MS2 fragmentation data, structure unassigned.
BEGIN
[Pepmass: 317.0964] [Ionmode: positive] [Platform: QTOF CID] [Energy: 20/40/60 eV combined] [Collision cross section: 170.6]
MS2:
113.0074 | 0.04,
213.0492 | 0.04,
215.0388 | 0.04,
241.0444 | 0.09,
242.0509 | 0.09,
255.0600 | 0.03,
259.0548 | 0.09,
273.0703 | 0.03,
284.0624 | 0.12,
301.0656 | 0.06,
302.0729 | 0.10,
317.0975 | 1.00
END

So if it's [M+H]+, the molecule itself is 317.0964 - 1.0073 = 316.0891 Da.
Got 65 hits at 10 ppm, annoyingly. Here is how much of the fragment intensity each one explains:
C16H16N2O3S +3.0 ppm, 88%
C14H18FO5P +4.9 ppm, 88%
C8H20N4O5S2 +5.1 ppm, 88%
C12H20F3O2PS +5.5 ppm, 88%
The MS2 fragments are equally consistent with C16H16N2O3S and with C14H18FO5P; C16H16N2O3S is the formula (+3.0 ppm, RDBE 10).
Key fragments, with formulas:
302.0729 C15H14N2O3S+, loss of a methyl radical (CH3)
301.0656 C15H13N2O3S+, loss of CH4
284.0624 C15H12N2O2S+, loss of CH5O
259.0548 C13H11N2O2S+, loss of C3H6O
255.0600 C14H11N2OS+, loss of C2H6O2
242.0509 C13H10N2OS+, loss of C3H7O2
241.0444 C13H9N2OS+, loss of C3H8O2
Give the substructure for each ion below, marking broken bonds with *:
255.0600 *c1cccc(-c2nc(-c3c(C)noc3C)cs2)c1*
This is 4-[2-(2,3-dimethoxyphenyl)-1,3-thiazol-4-yl]-3,5-dimethyl-1,2-oxazole (C16H16N2O3S): COc1cccc(-c2nc(-c3c(C)noc3C)cs2)c1OC
